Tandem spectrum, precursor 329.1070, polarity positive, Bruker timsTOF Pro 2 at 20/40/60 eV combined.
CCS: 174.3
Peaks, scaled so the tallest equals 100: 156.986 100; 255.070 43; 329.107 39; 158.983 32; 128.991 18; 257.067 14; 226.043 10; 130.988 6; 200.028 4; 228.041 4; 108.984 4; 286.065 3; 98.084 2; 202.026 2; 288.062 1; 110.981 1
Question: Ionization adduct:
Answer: [M+H]+
Question: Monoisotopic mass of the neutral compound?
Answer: 328.0990
Question: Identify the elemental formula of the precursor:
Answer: C15H19ClFN2O3+
Question: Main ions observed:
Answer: 286.065 C13H14ClFNO3+, 255.070 C12H13ClFN2O+, 226.043 C11H10ClFNO+, 200.028 C9H8ClFNO+, 156.986 C7H3ClFO+, 128.991 C6H3ClF+, 108.984 C6H2Cl+
Question: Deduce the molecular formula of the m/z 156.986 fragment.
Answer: C7H3ClFO+
Question: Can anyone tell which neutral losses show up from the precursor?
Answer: C3H6O2 (C3H6O2 (methyl acetate or propionic acid)) to 255.070
Question: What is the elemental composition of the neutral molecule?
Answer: C15H18ClFN2O3
Question: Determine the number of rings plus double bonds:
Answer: 7
Question: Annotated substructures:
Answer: ester, amide, methoxy, tertiary amine, benzene ring, piperazine, aryl fluoride
Question: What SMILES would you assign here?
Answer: COC(=O)CCN1CCN(C(=O)c2c(F)cccc2Cl)CC1
